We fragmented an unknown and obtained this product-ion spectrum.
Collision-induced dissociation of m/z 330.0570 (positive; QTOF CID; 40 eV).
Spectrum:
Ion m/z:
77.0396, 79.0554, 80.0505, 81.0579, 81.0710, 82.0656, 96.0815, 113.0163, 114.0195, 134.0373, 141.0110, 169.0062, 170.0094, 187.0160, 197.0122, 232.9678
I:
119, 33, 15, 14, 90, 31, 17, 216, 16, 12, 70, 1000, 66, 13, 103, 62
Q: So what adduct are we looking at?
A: [M+H]+
Q: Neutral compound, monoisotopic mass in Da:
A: 329.0489
Q: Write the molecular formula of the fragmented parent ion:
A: C14H17ClNO4S+
Q: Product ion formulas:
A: 169.0062 C8H6ClO2+; 113.0163 C6H6Cl+; 77.0396 C6H5+
Q: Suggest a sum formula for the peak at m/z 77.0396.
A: C6H5+
Q: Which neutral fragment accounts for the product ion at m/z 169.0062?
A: C6H11NO2S
Q: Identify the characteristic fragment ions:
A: 77.0396 = phenyl
Q: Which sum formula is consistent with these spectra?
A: C14H16ClNO4S
Q: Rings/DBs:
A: 7
Q: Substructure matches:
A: carboxylic acid; sulfonamide; benzene ring; pyrrolidine; aryl chloride
Q: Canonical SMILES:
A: Cc1c(Cl)cc(S(=O)(=O)N2CC3CC2(C)C3)cc1C(=O)O
